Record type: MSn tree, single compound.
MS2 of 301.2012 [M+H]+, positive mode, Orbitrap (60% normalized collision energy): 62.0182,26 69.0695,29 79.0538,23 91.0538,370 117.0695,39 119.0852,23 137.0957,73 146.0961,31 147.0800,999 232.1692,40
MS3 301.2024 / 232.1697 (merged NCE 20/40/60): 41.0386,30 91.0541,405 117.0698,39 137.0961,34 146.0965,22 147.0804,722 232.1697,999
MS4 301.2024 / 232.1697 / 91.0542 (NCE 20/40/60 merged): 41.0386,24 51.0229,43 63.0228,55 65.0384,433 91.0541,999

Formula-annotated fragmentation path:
C17H25N4O+, minus C2H3N3 gives C15H22NO+, minus C8H15NO gives C7H7+
{"formula": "C17H24N4O", "smiles": "CCCc1ccc(C(=O)NC(Cn2ccnn2)C(C)C)cc1"}
